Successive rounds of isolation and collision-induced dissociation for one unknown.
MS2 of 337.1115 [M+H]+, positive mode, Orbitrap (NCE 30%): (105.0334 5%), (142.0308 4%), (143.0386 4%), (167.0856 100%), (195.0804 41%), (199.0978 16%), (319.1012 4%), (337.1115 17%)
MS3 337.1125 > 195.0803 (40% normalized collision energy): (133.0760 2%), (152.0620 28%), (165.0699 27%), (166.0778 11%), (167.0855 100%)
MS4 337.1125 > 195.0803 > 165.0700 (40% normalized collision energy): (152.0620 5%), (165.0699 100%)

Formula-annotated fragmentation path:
C18H17N4OS+ -(C4H6N4S)-> C14H11O+ -(CH2O)-> C13H9+
Anyone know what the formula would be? C18H16N4OS
Molecular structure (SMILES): Nc1cc(N)nc(SC(C(=O)c2ccccc2)c2ccccc2)n1
